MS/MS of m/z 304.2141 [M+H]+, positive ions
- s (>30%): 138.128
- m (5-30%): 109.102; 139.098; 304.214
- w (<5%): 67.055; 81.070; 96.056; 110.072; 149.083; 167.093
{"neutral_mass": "303.2059", "candidate_formulas": "C13H26FN5O2 (-0.8 ppm), C16H25N5O (+3.0 ppm), C15H30ClN3O (-3.0 ppm), C11H25F4N5 (+7.3 ppm), C13H29N5OS (-8.1 ppm); 8 CHNOPSFCl formulas within 10 ppm", "formula": "C16H25N5O", "fragments": "139.098 C6H11N4+, 138.128 C9H16N+, 109.102 C8H13+", "smiles": "O=C(Nc1cc2n(n1)CCNC2)C1NCCC2CCCCC21", "instrument": "Bruker timsTOF Pro 2", "collision_energy": "20/40/60 eV combined", "ccs": "173.6"}
